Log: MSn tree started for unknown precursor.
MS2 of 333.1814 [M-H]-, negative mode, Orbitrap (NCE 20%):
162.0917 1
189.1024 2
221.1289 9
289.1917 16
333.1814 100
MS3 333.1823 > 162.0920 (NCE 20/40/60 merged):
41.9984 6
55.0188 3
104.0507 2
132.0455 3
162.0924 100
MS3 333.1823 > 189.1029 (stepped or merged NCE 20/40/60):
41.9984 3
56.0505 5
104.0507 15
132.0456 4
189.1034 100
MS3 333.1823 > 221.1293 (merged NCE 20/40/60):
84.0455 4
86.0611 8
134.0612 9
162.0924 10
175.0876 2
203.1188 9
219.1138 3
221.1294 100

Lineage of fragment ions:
C18H25N2O4- -(C8H13NO3)-> C10H12NO-
C18H25N2O4- -(C7H12O3)-> C11H13N2O-
C18H25N2O4- -(C6H8O2)-> C12H17N2O2-
- What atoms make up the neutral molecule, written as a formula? C18H26N2O4
- Inferred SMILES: N(Cc1ccc(C(=O)O)cc1)C(=O)C(C)N1CCOC(C(C)C)C1
